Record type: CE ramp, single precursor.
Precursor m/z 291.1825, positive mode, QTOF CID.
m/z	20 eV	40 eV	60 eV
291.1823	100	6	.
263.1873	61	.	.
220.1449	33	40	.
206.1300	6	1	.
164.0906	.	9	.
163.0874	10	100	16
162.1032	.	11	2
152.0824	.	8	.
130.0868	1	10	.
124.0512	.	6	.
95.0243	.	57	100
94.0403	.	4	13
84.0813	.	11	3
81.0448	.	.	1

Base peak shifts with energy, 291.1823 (C15H23N4O2+) first, then 95.0243 (C4H3N2O+) at the top of the ramp.
Which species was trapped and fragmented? [M+H]+
Propose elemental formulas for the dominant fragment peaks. 263.1873 C14H23N4O+; 220.1449 C12H18N3O+; 163.0874 C9H11N2O+; 162.1032 C9H12N3+; 95.0243 C4H3N2O+; 94.0403 C4H4N3+; 84.0813 C5H10N+
Empirical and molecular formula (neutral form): C15H22N4O2
SMILES: CC1C(=O)NCCCN1C(=O)c1ccn(C2CCCC2)n1
